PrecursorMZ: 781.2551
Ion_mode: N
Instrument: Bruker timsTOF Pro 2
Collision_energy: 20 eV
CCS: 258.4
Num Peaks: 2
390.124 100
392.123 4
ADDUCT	[2M-H]-
FORMULA	C17H21N5O4S
